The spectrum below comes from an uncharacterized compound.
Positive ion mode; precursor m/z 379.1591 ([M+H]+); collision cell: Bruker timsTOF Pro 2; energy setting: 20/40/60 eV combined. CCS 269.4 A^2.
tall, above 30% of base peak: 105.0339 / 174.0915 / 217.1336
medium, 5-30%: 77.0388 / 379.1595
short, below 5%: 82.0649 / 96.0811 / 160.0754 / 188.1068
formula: C21H22N4OS
smiles: O=C(NC1CCN(Cc2nnc(-c3ccccc3)s2)CC1)c1ccccc1
